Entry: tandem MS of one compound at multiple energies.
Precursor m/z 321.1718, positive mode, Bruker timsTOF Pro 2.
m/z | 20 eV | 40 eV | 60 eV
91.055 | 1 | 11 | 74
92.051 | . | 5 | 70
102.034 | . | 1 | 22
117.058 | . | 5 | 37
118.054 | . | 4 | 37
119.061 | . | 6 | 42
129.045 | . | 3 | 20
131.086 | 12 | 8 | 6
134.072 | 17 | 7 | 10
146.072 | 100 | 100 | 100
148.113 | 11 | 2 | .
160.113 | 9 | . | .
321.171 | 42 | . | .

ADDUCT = [M+H]+
FRAGMENTS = 148.113 C10H14N+; 146.072 C8H8N3+; 134.072 C7H8N3+; 131.086 C10H11+; 129.045 C8H5N2+; 92.051 C6H6N+; 91.055 C7H7+
FORMULA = C19H20N4O
SMILES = Cc1nn(CC(=O)NC2(C)CC2c2ccccc2)c2ncccc12
